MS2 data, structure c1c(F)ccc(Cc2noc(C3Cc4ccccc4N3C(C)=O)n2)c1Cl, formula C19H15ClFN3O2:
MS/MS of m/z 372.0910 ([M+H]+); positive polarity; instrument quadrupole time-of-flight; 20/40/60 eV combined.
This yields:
abundant, 30-100%	118.0657 [C8H8N+]
less abundant, 5-30%	91.0551; 143.0066 [C7H5ClF+]; 160.0765; 372.0923 [C19H16ClFN3O2+]
